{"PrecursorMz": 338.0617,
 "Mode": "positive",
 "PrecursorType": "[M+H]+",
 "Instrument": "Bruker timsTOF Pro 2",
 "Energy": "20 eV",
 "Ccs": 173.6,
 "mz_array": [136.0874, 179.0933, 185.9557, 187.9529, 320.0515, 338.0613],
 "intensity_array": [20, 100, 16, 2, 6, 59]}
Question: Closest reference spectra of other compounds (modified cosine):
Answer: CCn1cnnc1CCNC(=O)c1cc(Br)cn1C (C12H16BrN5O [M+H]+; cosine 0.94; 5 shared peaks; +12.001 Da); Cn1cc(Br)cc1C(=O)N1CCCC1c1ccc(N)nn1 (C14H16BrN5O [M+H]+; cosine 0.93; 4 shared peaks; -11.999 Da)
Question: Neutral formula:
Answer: C13H16BrN5O
Question: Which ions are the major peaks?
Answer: 320.0515 C13H15BrN5+, 185.9557 C6H5BrNO+, 179.0933 C8H11N4O+, 136.0874 C7H10N3+
Question: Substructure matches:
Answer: amide; aryl bromide
Question: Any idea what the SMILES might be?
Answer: Cn1cc(Br)cc1C(=O)NCCc1nncn1C1CC1
Question: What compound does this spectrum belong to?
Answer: 4-bromo-N-[2-(4-cyclopropyl-4H-1,2,4-triazol-3-yl)ethyl]-1-methyl-1H-pyrrole-2-carboxamide
